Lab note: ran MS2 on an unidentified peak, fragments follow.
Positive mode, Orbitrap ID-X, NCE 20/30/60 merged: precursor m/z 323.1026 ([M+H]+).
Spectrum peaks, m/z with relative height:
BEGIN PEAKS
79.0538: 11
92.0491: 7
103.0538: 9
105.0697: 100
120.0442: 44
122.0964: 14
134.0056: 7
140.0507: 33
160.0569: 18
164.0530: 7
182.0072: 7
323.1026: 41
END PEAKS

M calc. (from [M+H]+): 323.1026 - 1.0073 = 322.0953 Da
5 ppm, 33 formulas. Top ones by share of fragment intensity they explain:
C16H16F2N2OS +0.6 ppm, 100%
C13H17F3N2O2S -3.0 ppm, 100%
C13H14F4N2O3 +3.9 ppm, 94%
C11H11FN8O3 +4.7 ppm, 94%
Product-ion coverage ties C16H16F2N2OS with C13H17F3N2O2S; formula assigned as C16H16F2N2OS (+0.6 ppm, RDBE 9).
Fragment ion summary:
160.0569 C7H8F2NO+, loss of C9H9NS
140.0507 C7H7FNO+, loss of C9H10FNS
122.0964 C8H12N+, loss of C8H5F2NOS
120.0442 C7H6NO+, loss of C9H11F2NS
105.0697 C8H9+, loss of C8H8F2N2OS
103.0538 C8H7+, loss of C8H10F2N2OS
79.0538 C6H7+, loss of C10H10F2N2OS
Fragment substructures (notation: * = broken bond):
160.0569 *Nc1ccccc1OC(F)F
122.0964 *NCCc1ccccc1
105.0697 *CCc1ccccc1
103.0538 *CCc1ccccc1
The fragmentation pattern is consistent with FC(F)Oc1ccccc1NC(=S)NCCc1ccccc1, formula C16H16F2N2OS.
Likely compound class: Benzenoids > Benzene and substituted derivatives > N-phenylthioureas
